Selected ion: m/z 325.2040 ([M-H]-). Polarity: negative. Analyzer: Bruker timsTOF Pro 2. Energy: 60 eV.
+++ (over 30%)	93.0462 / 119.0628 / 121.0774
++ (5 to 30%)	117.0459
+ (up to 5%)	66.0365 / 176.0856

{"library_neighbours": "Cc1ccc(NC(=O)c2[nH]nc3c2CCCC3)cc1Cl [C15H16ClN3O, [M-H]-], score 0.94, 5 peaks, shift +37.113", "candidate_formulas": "C11H28ClFN8 (+1.0 ppm), C19H26N4O (+1.9 ppm), C15H31FO6 (+2.5 ppm); 20 CHNOPSFCl formulas within 10 ppm", "formula": "C19H26N4O", "precursor_ion": "C19H25N4O-", "smiles": "CC(C)c1ccc(C(N)CNC(=O)c2n[nH]c3c2CCCC3)cc1"}
